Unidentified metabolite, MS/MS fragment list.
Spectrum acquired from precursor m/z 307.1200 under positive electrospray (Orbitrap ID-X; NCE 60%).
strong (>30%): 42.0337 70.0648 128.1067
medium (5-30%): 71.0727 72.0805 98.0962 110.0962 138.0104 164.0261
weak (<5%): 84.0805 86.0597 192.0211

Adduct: [M+H]+
Formula: C16H19ClN2O2
Groups: tertiary amine, benzene ring, morpholine, aryl chloride
Smiles: CC1CN(Cc2cc(-c3ccc(Cl)cc3)no2)C(C)CO1
